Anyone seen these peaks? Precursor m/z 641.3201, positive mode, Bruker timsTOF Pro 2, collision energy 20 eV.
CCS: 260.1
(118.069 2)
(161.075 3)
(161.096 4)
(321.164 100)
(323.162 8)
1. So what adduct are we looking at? [2M+H]+
2. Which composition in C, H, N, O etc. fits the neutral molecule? C17H24N2O2S
3. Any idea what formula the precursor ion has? C34H49N4O4S2+
4. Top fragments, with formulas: 161.096 C11H13O+; 161.075 C6H13N2OS+
5. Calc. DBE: 7
6. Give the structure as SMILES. CC1(C)CC(NC(=O)NC2CCSCC2)c2ccccc2O1
